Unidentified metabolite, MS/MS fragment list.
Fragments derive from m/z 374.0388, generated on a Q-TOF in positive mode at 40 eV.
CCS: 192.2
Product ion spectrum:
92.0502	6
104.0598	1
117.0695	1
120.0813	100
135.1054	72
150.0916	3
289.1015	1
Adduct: [M+H]+
Fragments: 135.1054 C9H13N+, 120.0813 C8H10N+, 92.0502 C6H6N+
Formula: C16H17Cl2NO3S
Smiles: COc1c(S(=O)(=O)Nc2ccccc2C(C)C)ccc(Cl)c1Cl
